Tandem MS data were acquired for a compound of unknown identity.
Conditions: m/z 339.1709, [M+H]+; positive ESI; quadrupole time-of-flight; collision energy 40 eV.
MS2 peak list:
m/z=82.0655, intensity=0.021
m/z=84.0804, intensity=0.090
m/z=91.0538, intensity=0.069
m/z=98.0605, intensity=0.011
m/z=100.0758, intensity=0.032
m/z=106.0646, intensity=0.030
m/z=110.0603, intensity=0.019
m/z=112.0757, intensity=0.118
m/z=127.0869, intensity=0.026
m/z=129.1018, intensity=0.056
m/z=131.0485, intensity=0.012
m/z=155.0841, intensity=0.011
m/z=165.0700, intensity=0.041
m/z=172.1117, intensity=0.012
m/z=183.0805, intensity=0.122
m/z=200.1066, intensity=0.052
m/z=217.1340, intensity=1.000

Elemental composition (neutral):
C20H22N2O3
Enter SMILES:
NC(=O)C1CCCN(C(=O)C(Oc2ccccc2)c2ccccc2)C1
